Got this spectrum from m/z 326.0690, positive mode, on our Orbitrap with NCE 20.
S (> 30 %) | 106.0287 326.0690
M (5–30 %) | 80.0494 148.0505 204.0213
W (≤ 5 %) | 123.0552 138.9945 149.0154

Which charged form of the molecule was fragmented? [M+H]+. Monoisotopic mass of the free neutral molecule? 325.0618. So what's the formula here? C17H12ClN3O2. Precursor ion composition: C17H13ClN3O2+. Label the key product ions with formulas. 204.0213 C11H7ClNO+; 148.0505 C7H6N3O+; 123.0552 C6H7N2O+; 106.0287 C6H4NO+; 80.0494 C5H6N+. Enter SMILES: O=C(NN=Cc1ccc(-c2ccc(Cl)cc2)o1)c1cccnc1.
